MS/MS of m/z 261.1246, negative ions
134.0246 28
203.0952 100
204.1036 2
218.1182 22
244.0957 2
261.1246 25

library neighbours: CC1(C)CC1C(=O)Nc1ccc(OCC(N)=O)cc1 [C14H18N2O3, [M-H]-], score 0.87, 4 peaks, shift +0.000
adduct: [M-H]-
formula: C14H18N2O3
groups: amide; benzene ring
smiles: NC(=O)COc1ccc(NC(=O)C2CCCC2)cc1
instrument: Bruker timsTOF Pro 2
collision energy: 20 eV
ccs: 170.1
